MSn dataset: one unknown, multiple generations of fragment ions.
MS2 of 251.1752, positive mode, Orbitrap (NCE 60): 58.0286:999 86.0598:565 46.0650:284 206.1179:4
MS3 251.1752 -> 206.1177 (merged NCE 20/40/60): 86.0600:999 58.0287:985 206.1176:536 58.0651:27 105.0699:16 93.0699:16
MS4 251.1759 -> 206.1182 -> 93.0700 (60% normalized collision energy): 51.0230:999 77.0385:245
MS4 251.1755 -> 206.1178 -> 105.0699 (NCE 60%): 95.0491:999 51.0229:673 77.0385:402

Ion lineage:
C14H23N2O2+ -(C2H7N)-> C12H16NO2+ -(C5H7NO2)-> C7H9+
C14H23N2O2+ -(C2H7N)-> C12H16NO2+ -(C4H7NO2)-> C8H9+
Question: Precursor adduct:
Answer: [M+H]+
Question: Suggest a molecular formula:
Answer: C14H22N2O2
Question: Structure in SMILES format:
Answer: CCN(C)C(=O)Oc1cccc(C(C)N(C)C)c1
Question: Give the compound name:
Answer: rivastigmine
